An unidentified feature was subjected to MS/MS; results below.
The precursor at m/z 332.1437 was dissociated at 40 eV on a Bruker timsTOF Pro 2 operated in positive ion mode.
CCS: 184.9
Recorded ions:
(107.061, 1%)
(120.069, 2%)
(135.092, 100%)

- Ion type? [M+H]+
- How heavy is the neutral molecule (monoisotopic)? 331.1354
- Ion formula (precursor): C17H22N3O2S+
- Interpreted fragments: 135.092 C8H11N2+
- Identify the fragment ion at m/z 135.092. C8H11N2+
- What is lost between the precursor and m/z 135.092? C9H11NO2S
- Provide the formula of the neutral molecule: C17H21N3O2S
- RDBE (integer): 9
- What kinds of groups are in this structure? sulfonamide; benzene ring; imidazole
- Compound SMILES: C1CCc2nc(CNS(=O)(=O)c3ccc4c(c3)CCC4)cn2C1
